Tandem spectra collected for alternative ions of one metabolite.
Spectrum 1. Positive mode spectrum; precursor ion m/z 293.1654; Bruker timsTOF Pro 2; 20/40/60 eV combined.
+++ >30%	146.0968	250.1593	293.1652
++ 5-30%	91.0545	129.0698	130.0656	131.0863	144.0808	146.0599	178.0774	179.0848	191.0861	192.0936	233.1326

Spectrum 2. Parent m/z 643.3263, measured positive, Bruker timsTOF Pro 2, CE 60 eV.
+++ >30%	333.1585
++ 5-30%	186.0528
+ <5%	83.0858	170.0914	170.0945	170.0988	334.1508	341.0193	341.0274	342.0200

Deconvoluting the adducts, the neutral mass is 310.1687 from 293.1654 as [M+H-H2O]+, 310.1685 from 643.3263 as [2M+Na]+.
1. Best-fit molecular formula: C19H22N2O2
2. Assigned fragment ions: from the [M+H-H2O]+ precursor, 146.0968 C10H12N+, 144.0808 C10H10N+, 131.0863 C10H11+, 130.0656 C9H8N+, 91.0545 C7H7+
3. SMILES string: CC1Cc2ccccc2CN1C(=O)NCc1cccc(CO)c1
